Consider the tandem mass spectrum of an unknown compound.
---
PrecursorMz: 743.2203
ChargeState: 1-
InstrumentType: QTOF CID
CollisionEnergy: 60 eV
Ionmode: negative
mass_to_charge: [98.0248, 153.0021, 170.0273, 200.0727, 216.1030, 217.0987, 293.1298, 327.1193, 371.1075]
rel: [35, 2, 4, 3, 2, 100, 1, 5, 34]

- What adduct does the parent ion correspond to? [2M-H]-
- Formula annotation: C19H20N2O4S
- Annotated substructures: carboxylic acid, amide, lactam, benzene ring, thiophene
- Structure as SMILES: c1ccccc1CN1CC(C(=O)NC(CC(=O)O)c2cccs2)CC1=O
